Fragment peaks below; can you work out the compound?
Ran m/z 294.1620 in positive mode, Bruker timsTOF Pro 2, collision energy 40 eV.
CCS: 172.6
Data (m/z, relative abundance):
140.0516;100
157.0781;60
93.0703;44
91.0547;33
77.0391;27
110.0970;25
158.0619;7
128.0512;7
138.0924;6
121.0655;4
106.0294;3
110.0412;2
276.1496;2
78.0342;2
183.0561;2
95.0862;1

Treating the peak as [M+H]+ leaves a neutral of 294.1620 - 1.0073 = 293.1547 Da.
Taking C15H20FN3O2 from the 15 candidates at 10 ppm (+2.6 ppm error, RDBE 7).
Main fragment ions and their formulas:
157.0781 C7H10FN2O+, loss of C8H11NO
140.0516 C7H7FNO+, loss of C8H14N2O
128.0512 C6H7FNO+, loss of C9H14N2O
110.0970 C7H12N+, loss of C8H9FN2O2
93.0703 C7H9+, loss of C8H12FN3O2
91.0547 C7H7+, loss of C8H14FN3O2
77.0391 C6H5+, loss of C9H16FN3O2
Substructures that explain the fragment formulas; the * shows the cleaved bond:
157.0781 *NCc1nccc(OC)c1F
140.0516 *Cc1nccc(OC)c1F
128.0512 *c1nccc(OC)c1F
110.0970 *C1CC2CC(N)C2C1
Final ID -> COc1ccnc(CNC(=O)C2CC3CC(N)C3C2)c1F | C15H20FN3O2
